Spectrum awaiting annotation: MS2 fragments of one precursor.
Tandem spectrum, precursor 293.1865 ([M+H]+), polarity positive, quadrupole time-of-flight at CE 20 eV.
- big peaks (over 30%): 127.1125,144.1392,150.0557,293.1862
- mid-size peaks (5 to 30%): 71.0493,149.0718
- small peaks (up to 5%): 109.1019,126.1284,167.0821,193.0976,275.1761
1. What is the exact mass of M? 292.1787
2. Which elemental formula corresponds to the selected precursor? C16H25N2O3+
3. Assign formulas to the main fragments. 167.0821 C8H11N2O2+; 150.0557 C8H8NO2+; 149.0718 C8H9N2O+; 144.1392 C8H18NO+; 127.1125 C8H15O+; 126.1284 C8H16N+; 109.1019 C8H13+; 71.0493 C4H7O+
4. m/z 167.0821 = C8H11N2O2+
5. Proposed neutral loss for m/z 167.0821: C8H14O
6. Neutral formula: C16H24N2O3
7. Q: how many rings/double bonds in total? 6
8. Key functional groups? amide; pyridine
9. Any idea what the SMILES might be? Cc1cc(C)c(C(=O)NC(C)CCC2CCCO2)c(=O)[nH]1
